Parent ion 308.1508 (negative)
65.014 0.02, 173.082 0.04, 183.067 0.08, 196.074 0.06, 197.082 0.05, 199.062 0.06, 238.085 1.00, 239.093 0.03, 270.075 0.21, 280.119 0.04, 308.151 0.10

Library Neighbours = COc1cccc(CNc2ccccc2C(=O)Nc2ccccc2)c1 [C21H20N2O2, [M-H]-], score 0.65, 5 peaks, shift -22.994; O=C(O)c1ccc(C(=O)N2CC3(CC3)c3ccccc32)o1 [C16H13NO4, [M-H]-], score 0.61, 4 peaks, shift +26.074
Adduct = [M-H]-
Neutral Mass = 309.1590
Formula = C17H19N5O
Fragments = 238.085 C13H10N4O-, 199.062 C10H7N4O-, 197.082 C11H9N4-, 196.074 C11H8N4-, 183.067 C10H7N4-
Smiles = Cc1cccc(-c2nc3nc(CN4CCCC4)cc(=O)n3[nH]2)c1
Name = 2-(3-METHYLPHENYL)-5-[(PYRROLIDIN-1-YL)METHYL]-4H,7H-[1,2,4]TRIAZOLO[1,5-A]PYRIMIDIN-7-ONE
Instrument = Orbitrap ID-X
Collision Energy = NCE 60
